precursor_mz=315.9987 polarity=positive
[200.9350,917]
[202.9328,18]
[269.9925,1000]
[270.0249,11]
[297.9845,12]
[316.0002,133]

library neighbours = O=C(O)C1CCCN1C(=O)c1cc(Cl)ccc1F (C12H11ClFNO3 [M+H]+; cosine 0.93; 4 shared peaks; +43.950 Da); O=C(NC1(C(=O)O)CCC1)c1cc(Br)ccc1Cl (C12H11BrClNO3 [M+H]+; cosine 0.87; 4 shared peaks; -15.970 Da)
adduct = [M+H]+
formula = C12H11BrFNO3
fragments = 269.9925 C11H10BrFNO+, 200.9350 C7H3BrFO+
smiles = O=C(O)C1CCCN1C(=O)c1cc(F)cc(Br)c1
instrument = Bruker timsTOF Pro 2
collision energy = 20 eV
ccs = 159.2
